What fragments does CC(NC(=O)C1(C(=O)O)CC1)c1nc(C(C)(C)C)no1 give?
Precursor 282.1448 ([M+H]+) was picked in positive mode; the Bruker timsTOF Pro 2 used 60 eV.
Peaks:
dominant [30-100%]: 95.0130 [C5H3O2+]; 113.0235 [C5H5O3+]. intermediate [5-30%]: 70.0290 [C3H4NO+]; 85.0285 [C4H5O2+]. minor [0-5%]: 69.0332 [C4H5O+]; 84.0805 [C5H10N+]; 127.0861 [C6H11N2O+]; 138.0544 [C7H8NO2+].
Ion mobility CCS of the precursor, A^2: 165.9
